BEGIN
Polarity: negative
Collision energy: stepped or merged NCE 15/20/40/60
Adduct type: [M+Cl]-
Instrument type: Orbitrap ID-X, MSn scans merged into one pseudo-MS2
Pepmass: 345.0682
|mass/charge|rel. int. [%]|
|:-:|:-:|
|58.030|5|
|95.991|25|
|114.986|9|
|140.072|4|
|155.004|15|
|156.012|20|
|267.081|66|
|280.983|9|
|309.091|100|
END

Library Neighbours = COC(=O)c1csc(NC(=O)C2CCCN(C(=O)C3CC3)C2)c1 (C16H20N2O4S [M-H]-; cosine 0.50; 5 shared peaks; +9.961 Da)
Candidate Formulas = C14H18N2O4S (+0.2 ppm), C22H14O2 (-1.9 ppm), C12H20FO6P (+2.1 ppm), C7H15F5N6S (-3.6 ppm); 27 CHNOPSFCl formulas within 5 ppm
Formula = C14H18N2O4S
Smiles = COC(=O)c1csc(NC(=O)C2(C)CCN(C(C)=O)C2)c1
